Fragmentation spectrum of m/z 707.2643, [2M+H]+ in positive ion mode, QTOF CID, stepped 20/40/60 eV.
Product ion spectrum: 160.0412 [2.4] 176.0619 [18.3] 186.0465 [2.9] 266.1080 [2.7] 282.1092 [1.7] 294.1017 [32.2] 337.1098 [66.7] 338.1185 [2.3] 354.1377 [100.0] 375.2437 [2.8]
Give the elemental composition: C18H16FN5O2. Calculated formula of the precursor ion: C36H33F2N10O4+. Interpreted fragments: 337.1098 C18H14FN4O2+; 176.0619 C9H7FN3+. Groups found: amide, urea, benzene ring, pyrazole, aryl fluoride. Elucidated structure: NC(=O)NCc1ccc(C(=O)Nc2c[nH]nc2-c2ccccc2F)cc1.
